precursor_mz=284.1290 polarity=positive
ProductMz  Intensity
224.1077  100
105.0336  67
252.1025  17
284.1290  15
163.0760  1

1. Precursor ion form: [M+H]+
2. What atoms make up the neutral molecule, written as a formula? C17H17NO3
3. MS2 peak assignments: 252.1025 C16H14NO2+; 224.1077 C15H14NO+; 105.0336 C7H5O+
4. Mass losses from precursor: CH4O (methanol) to 252.1025
5. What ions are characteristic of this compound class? 105.0336 = benzoyl
6. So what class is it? Carboxylic acids and derivatives / Amino acids, peptides, and analogues
7. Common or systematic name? N-Benzoyl-L-Phenylalanine Methyl Ester
8. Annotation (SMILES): COC(=O)C(Cc1ccccc1)NC(=O)c1ccccc1
9. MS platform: Orbitrap ID-X
10. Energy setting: NCE 15
